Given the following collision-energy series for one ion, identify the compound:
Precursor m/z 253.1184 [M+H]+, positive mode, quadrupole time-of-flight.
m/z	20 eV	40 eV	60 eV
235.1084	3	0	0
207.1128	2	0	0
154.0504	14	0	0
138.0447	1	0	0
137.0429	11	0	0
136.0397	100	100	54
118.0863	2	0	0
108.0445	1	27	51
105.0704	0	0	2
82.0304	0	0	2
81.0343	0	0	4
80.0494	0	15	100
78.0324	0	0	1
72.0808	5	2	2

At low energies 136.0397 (C7H6NO2+) dominates the spectrum; 80.0494 (C5H6N+) does so at high energies.
{"formula": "C12H16N2O4", "smiles": "CCCN(CC(=O)O)C(=O)c1ccc(C)[nH]c1=O"}
